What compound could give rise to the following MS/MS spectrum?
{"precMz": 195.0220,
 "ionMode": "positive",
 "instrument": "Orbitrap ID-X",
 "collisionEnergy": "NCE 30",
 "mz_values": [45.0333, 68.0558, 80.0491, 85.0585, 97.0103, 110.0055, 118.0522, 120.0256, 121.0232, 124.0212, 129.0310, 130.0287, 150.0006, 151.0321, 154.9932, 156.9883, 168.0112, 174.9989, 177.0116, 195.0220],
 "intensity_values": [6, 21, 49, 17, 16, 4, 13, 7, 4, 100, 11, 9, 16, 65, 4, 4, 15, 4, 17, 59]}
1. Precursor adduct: [M+H]+
2. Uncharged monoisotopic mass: 194.0150
3. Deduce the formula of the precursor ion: C8H7N2O2S+
4. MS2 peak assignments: 177.0116 C8H5N2OS+; 151.0321 C7H7N2S+
5. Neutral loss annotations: H2O (water) to 177.0116; CO2 (carbon dioxide) to 151.0321
6. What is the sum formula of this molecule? C8H6N2O2S
7. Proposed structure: c1[nH]ncc1-c1ccc(C(=O)O)s1
